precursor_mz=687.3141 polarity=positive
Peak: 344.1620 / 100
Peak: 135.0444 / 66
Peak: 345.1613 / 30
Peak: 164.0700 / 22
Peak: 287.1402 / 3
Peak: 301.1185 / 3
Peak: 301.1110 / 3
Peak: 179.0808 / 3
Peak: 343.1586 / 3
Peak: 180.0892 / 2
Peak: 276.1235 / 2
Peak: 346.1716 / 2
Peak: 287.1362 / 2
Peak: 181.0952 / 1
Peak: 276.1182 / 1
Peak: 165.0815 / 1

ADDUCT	[2M+H]+
NEUTRAL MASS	343.1532
FORMULA	C18H21N3O4
SMILES	CN(Cc1ccc2c(c1)OCO2)C(=O)C1CCCOC1c1cn[nH]c1
NAME	(2R,3R)-N-[(1,3-dioxaindan-5-yl)methyl]-N-methyl-2-(1H-pyrazol-4-yl)oxane-3-carboxamide
INSTRUMENT	Bruker timsTOF Pro 2
COLLISION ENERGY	40 eV
CCS	247.5
